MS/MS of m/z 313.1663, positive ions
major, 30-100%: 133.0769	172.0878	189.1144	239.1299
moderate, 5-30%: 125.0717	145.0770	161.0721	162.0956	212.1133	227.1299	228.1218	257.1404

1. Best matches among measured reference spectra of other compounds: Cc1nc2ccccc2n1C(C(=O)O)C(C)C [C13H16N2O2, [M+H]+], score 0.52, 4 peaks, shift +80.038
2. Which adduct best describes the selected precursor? [M+H]+
3. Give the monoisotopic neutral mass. 312.1586
4. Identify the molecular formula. C17H20N4O2
5. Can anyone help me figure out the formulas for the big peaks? 257.1404 C14H17N4O+, 239.1299 C14H15N4+, 227.1299 C13H15N4+, 189.1144 C10H13N4+, 172.0878 C10H10N3+, 161.0721 C9H9N2O+, 145.0770 C9H9N2+, 133.0769 C8H9N2+
6. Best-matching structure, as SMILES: CC1CN(Cc2noc(C3CC3)n2)c2ccccc2N(C)C1=O
7. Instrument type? Bruker timsTOF Pro 2
8. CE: 40 eV
9. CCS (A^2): 173.9
